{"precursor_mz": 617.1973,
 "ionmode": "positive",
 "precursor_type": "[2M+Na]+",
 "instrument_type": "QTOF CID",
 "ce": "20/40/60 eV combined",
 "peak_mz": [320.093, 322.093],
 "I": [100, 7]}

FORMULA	C14H19NO4S
FRAGMENTS	320.093 C14H19NNaO4S+
RDBE	6
